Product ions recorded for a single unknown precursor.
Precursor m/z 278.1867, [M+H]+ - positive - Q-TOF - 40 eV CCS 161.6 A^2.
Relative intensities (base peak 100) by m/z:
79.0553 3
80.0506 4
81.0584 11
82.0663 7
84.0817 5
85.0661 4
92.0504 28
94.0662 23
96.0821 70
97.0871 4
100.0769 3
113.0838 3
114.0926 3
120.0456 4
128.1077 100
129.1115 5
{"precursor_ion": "C15H24N3O2+", "fragments": "128.1077 C7H14NO+; 96.0821 C6H10N+; 94.0662 C6H8N+; 92.0504 C6H6N+; 81.0584 C5H7N+", "formula": "C15H23N3O2", "name": "N-{[(2S,4S)-4-methoxy-1-methylpyrrolidin-2-yl]methyl}-N,3-dimethylpyridine-2-carboxamide", "smiles": "COC1CC(CN(C)C(=O)c2ncccc2C)N(C)C1"}
